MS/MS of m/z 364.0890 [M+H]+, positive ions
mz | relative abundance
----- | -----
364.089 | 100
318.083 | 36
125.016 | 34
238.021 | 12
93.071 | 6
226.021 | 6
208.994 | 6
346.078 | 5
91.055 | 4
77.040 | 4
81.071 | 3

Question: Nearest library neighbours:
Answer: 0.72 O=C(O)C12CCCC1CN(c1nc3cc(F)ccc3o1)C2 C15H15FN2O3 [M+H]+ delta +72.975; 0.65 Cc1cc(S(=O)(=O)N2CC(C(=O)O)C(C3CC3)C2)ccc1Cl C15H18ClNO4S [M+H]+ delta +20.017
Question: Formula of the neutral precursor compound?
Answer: C17H18ClN3O2S
Question: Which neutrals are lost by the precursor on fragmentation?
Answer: CH2O2 (formic acid (or H2O + CO)) to 318.083
Question: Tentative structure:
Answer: O=C(O)C12CCCC1CN(c1nnc(Cc3ccc(Cl)cc3)s1)C2
Question: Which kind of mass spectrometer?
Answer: Bruker timsTOF Pro 2
Question: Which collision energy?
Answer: 20/40/60 eV combined
Question: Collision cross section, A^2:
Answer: 187.8
